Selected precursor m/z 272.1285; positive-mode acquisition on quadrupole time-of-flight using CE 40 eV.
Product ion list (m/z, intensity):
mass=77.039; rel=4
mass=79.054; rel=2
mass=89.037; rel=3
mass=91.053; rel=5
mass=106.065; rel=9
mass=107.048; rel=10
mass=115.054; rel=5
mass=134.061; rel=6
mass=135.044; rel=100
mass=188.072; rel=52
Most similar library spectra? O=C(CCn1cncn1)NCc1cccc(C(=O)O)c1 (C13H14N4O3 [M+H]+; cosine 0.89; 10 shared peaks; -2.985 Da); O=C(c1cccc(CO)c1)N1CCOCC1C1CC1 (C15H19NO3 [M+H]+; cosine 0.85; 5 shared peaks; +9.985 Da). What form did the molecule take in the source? [M+H]+. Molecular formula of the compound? C16H17NO3. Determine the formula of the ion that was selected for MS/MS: C16H18NO3+. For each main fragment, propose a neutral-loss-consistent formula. 188.072 C11H10NO2+; 135.044 C8H7O2+; 107.048 C7H7O+. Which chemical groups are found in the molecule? carboxylic acid, amide, benzene ring. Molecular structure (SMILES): O=C(O)c1cccc(CNC(=O)C2CC3C=CC2C3)c1.
